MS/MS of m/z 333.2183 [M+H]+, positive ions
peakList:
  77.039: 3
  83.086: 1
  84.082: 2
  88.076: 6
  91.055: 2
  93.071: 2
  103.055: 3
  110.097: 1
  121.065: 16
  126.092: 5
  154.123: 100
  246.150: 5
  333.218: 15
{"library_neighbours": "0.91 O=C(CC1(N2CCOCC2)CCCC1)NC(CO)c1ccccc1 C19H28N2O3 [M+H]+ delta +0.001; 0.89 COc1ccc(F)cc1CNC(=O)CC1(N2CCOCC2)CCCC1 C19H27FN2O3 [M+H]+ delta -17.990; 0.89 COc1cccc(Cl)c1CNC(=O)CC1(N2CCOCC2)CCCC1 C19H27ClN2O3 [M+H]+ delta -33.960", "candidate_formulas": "C19H28N2O3 (+3.1 ppm), C14H28F4N2O2 (+7.0 ppm), C16H32N2O3S (-7.0 ppm), C12H25FN8O2 (+7.7 ppm); 19 CHNOPSFCl formulas within 10 ppm", "formula": "C19H28N2O3", "neutral_losses": "C4H9NO (morpholine) to 246.150", "smiles": "C1CCC(CC(=O)NC(C)c2cccc(O)c2)(N2CCOCC2)C1", "instrument": "Bruker timsTOF Pro 2", "collision_energy": "20/40/60 eV combined", "ccs": "184.0"}
